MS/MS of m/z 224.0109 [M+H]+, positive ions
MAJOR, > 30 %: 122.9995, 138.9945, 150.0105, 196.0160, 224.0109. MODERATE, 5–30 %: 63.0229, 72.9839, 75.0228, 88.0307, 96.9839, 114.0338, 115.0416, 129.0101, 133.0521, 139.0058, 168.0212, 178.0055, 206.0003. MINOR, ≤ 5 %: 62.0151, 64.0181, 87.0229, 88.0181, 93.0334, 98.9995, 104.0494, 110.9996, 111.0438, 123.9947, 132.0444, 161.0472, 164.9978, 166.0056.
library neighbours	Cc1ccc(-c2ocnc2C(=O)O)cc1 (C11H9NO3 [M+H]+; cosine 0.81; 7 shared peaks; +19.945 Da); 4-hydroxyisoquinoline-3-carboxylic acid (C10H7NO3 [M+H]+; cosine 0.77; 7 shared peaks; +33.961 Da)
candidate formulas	C10H6ClNO3 (0.0 ppm), C11HF4N (-4.0 ppm), C6H4F3N3OS (+4.1 ppm), C5H9ClF3NOS (-4.1 ppm), C6H7FNO5P (-4.3 ppm); 11 CHNOPSFCl formulas within 5 ppm
formula	C10H6ClNO3
fragments	206.0003 C10H5ClNO2+, 196.0160 C9H7ClNO2+, 150.0105 C8H5ClN+
neutral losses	H2O (water) to 206.0003; CO (carbon monoxide) to 196.0160
smiles	O=C(O)c1ncoc1-c1ccccc1Cl
instrument	Orbitrap ID-X, MSn scans merged into one pseudo-MS2
collision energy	stepped or merged NCE 20/30/40/60
